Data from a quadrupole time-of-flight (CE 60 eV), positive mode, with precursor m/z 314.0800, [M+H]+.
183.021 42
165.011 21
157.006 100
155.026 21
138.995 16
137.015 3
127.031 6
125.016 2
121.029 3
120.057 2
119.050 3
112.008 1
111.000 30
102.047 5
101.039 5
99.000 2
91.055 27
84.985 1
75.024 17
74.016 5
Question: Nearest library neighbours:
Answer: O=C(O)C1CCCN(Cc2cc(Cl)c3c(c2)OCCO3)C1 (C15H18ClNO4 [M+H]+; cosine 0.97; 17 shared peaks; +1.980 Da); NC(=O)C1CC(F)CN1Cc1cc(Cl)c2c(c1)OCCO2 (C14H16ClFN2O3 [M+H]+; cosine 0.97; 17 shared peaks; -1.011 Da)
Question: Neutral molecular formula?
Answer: C14H16ClNO5
Question: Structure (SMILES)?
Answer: CC(C)(NC(=O)Cc1cc(Cl)c2c(c1)OCCO2)C(=O)O
